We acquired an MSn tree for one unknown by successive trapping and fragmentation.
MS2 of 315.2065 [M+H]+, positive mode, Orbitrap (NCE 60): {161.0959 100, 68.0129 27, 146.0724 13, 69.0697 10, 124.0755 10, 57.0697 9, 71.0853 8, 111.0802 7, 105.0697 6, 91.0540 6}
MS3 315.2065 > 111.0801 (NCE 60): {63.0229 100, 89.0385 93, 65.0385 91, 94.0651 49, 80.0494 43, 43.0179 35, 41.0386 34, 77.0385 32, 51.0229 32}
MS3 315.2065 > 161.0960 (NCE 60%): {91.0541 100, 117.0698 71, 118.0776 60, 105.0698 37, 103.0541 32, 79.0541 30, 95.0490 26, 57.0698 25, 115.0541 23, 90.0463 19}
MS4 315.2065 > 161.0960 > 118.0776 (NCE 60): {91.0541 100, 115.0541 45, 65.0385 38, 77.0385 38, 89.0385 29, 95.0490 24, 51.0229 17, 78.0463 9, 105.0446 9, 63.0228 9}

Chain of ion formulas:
C19H27N2O2+ -(C12H16N2O)-> C7H11O+
C19H27N2O2+ -(C8H14N2O)-> C11H13O+ -(C2H3O)-> C9H10+
Question: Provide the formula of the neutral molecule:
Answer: C19H26N2O2
Question: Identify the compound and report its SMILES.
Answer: CC1(C)CC(=O)C=C(NNC(=O)c2ccc(C(C)(C)C)cc2)C1
